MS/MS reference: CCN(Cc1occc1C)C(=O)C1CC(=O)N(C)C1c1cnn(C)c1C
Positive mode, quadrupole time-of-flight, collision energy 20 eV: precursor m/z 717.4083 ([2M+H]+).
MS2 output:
high (30-100%) at m/z 359.208 [C19H27N4O3+].
mid (5-30%) at m/z 220.107 [C11H14N3O2+] 263.139 [C14H19N2O3+] 302.149 [C16H20N3O3+].
low (0-5%) at m/z 95.051.
